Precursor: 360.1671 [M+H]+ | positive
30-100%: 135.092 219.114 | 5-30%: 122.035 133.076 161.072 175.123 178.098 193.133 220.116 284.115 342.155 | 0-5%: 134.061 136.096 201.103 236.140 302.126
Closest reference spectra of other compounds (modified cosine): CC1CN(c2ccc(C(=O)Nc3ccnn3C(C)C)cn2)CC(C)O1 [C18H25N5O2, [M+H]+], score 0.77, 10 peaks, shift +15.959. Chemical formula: C17H21N5O4. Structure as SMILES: CC1CN(c2ccc(C(=O)Nc3ccn(CC(=O)O)n3)cn2)CC(C)O1. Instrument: Bruker timsTOF Pro 2. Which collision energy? 40 eV. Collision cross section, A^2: 184.3.
